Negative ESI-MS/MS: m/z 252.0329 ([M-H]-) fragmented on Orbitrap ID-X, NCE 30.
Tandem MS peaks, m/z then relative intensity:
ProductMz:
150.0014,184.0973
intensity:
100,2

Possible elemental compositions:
C12H4FN5O (+0.7 ppm), C9H13F2NOS2 (-1.9 ppm), C11H11NO4S (-2.8 ppm); 10 CHNOPSFCl formulas within 5 ppm
State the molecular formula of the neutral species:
C11H11NO4S
Annotate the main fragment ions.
150.0014 C7H4NOS-
The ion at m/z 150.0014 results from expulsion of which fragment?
C4H6O3
What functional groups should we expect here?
carboxylic acid; alcohol; pyridine; thiophene
Canonical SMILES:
CC(O)(Cn1ccc2sccc2c1=O)C(=O)O
